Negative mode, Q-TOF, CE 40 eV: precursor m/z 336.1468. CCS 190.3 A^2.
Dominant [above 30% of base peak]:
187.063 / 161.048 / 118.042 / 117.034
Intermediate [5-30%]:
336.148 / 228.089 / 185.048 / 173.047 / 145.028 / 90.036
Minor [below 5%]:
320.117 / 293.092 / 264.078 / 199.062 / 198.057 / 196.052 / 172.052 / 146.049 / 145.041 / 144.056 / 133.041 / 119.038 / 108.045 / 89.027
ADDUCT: [M-H]-
NEUTRAL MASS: 337.1539
PRECURSOR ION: C18H18N5O2-
FRAGMENTS: 187.063 C9H7N4O-; 161.048 C7H5N4O-; 117.034 C8H5O-
FORMULA: C18H19N5O2
RDBE: 12
SMILES: COc1ccccc1N1CCC(NC(=O)c2ccc3[nH]nnc3c2)C1
